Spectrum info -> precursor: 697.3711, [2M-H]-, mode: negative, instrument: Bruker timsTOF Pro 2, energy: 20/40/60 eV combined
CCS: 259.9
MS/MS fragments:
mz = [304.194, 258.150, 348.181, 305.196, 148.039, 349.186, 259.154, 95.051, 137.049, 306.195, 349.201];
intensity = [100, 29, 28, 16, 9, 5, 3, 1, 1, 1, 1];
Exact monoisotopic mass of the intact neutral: 349.1889. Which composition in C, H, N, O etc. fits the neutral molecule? C19H27NO5. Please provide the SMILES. CCOC1CC(NC(=O)c2c(C)coc2CC(=O)O)C12CCCCC2.
